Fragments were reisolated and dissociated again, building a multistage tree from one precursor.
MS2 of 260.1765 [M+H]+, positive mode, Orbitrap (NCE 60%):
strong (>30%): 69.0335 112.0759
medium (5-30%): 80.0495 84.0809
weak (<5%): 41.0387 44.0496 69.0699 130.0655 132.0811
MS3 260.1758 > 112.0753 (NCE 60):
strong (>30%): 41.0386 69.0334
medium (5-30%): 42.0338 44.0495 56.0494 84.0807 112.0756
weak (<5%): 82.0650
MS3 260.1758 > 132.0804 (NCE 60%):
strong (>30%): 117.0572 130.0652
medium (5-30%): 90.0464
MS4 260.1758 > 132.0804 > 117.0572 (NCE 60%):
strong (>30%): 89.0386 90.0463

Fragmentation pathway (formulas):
C15H22N3O+ -(C9H12N2)-> C6H10NO+
C15H22N3O+ -(C6H12N2O)-> C9H10N+ -(CH3)-> C8H7N+
Which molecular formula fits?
C15H21N3O
Which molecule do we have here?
1-{2-[2-(pyridin-3-yl)pyrrolidin-1-yl]ethyl}pyrrolidin-2-one
Molecular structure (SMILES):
C1CC(=O)N(CCN2CCCC2c2cccnc2)C1
